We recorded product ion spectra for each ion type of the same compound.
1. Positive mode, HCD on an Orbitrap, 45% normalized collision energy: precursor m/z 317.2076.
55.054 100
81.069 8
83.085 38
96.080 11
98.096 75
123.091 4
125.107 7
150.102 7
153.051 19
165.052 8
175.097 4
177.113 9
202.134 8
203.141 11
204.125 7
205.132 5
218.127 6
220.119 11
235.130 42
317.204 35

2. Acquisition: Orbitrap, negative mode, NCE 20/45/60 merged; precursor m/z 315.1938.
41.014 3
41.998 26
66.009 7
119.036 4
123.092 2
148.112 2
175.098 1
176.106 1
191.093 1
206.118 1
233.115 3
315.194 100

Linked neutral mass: 316.2003 from 317.2076 as [M+H]+; 316.2011 from 315.1938 as [M-H]-
formula: C16H24N6O
fragments: from the [M+H]+ precursor, 235.130 C10H15N6O+; 98.096 C6H12N+; 96.080 C6H10N+; 83.085 C6H11+; 55.054 C4H7+
smiles: C1CCCN(c2nc3nonc3nc2N2CCCCCC2)CC1
